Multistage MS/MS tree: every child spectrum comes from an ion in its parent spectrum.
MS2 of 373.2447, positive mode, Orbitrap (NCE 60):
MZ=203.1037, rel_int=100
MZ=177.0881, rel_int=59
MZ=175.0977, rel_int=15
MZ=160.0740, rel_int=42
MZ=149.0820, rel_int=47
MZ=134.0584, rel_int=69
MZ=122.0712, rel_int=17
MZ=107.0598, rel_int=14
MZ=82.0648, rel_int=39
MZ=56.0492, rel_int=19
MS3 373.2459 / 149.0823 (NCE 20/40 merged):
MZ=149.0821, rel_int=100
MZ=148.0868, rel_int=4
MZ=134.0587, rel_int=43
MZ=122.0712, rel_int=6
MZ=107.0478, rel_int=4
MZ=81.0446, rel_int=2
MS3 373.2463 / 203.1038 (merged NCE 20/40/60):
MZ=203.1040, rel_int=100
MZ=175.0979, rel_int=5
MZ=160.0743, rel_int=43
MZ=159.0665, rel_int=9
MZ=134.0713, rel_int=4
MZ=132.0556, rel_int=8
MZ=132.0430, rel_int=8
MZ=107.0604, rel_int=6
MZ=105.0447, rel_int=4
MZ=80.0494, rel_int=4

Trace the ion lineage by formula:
C18H29N8O+, minus C9H18N2O gives C9H11N6+
{"adduct": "[M+H]+", "formula": "C18H28N8O", "smiles": "CC1CCC(NC(=O)CN2CCN(c3ncnc4c3nnn4C)CC2)CC1"}
